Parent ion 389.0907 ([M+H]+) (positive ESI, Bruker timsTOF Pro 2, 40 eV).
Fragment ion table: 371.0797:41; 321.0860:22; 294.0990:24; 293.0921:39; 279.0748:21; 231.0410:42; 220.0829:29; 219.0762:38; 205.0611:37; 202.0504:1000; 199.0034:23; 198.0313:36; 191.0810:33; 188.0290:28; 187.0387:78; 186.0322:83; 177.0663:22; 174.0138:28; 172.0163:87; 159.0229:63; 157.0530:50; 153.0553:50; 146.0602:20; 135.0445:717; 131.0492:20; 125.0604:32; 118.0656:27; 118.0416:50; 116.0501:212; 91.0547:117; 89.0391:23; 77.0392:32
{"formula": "C19H17ClN2O5", "name": "N-(2-chloro-4,5-dimethoxyphenyl)-5-(2-methoxyphenyl)-1,2-oxazole-3-carboxamide", "smiles": "COc1cc(Cl)c(NC(=O)c2cc(-c3ccccc3OC)on2)cc1OC"}
